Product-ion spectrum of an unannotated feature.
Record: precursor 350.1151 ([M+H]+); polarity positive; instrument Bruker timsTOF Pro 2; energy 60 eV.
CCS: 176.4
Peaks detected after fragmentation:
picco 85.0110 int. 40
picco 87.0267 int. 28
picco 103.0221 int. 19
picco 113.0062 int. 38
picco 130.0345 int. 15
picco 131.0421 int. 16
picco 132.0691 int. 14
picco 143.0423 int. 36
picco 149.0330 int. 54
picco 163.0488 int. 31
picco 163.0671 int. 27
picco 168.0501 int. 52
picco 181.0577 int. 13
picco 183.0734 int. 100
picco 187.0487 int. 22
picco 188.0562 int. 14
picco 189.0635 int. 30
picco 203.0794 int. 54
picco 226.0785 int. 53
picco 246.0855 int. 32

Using [M+H]+, the arithmetic 350.1151 - 1.0073 gives 349.1078 Da for M.
formula_candidates=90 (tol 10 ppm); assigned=C14H18F3N3O2S; error=+1.8 ppm; rdbe=6
So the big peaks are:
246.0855 C10H11F3N3O+, loss of C4H8OS
226.0785 C10H10F2N3O+, loss of C4H9FOS
203.0794 C9H10F3N2+, loss of C5H9NO2S
189.0635 C8H8F3N2+, loss of C6H11NO2S
163.0671 C9H8FN2+, loss of C5H11F2NO2S
163.0488 C6H6F3N2+, loss of C8H13NO2S
149.0330 C5H4F3N2+, loss of C9H15NO2S
87.0267 C4H7S+, loss of C10H12F3N3O2
85.0110 C4H5S+, loss of C10H14F3N3O2
These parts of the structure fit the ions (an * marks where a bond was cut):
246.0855 *C(=O)NCC1CCc2nc(C(F)(F)F)cn2C1
203.0794 *CC1CCc2nc(C(F)(F)F)cn2C1
189.0635 *C1CCc2nc(C(F)(F)F)cn2C1
87.0267 *C1(*)CCSC1
We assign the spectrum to 3-hydroxy-N-{[2-(trifluoromethyl)-5H,6H,7H,8H-imidazo[1,2-a]pyridin-6-yl]methyl}thiolane-3-carboxamide, formula C14H18F3N3O2S, SMILES O=C(NCC1CCc2nc(C(F)(F)F)cn2C1)C1(O)CCSC1.
